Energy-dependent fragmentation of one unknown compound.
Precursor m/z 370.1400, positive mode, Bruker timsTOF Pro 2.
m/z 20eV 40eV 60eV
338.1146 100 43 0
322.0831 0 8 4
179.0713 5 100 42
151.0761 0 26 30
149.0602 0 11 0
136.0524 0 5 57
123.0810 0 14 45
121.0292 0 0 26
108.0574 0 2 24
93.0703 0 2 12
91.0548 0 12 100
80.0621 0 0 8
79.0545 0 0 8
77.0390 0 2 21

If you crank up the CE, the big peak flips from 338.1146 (C18H16N3O4+) to 91.0548 (C7H7+).
adduct: [M+H]+
formula: C19H19N3O5
smiles: COC(=O)c1n[nH]c2ccc(NC(=O)c3cc(OC)c(C)c(OC)c3)cc12
name: methyl 5-(3,5-dimethoxy-4-methylbenzamido)-1H-indazole-3-carboxylate
